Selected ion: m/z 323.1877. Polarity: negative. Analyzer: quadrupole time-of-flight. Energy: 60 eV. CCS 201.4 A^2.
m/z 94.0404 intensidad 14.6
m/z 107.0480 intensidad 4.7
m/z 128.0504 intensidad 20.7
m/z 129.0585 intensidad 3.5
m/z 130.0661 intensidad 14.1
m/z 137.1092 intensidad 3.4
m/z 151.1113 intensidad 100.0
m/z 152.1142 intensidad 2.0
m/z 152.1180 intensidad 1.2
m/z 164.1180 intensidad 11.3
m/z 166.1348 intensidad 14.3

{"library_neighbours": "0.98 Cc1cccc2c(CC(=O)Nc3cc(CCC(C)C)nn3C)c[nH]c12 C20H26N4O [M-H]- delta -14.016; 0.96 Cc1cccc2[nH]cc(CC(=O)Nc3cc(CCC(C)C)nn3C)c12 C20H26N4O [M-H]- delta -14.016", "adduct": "[M-H]-", "candidate_formulas": "C19H24N4O (-0.1 ppm), C15H29FO6 (+0.5 ppm), C13H26F2N4O3 (-7.2 ppm); 23 CHNOPSFCl formulas within 10 ppm", "formula": "C19H24N4O", "fragments": "166.1348 C9H16N3-; 164.1180 C9H14N3-; 137.1092 C8H13N2-; 130.0661 C9H8N-; 129.0585 C9H7N-; 128.0504 C9H6N-; 94.0404 C4H4N3-", "groups": "amide, benzene ring, indole, pyrazole", "smiles": "CC(C)CCc1cc(NC(=O)Cc2c[nH]c3ccccc23)n(C)n1", "name": "2-(1H-indol-3-yl)-N-[1-methyl-3-(3-methylbutyl)-1H-pyrazol-5-yl]acetamide"}
